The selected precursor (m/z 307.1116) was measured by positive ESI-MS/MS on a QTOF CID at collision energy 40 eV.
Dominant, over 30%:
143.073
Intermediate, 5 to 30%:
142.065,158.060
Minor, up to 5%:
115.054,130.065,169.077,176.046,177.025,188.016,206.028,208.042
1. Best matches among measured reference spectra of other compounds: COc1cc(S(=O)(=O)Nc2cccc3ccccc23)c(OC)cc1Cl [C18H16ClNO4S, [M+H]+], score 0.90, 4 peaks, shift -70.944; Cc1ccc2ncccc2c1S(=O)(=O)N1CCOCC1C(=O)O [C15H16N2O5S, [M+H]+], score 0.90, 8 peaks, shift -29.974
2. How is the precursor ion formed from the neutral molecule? [M+H]+
3. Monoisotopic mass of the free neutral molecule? 306.1038
4. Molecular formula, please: C15H18N2O3S
5. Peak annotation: 206.028 C10H8NO2S+; 143.073 C10H9N+; 142.065 C10H8N+
6. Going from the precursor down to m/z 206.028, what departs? C5H11NO
7. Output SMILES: Cc1ccc2ncccc2c1S(=O)(=O)NCC(O)C1CC1
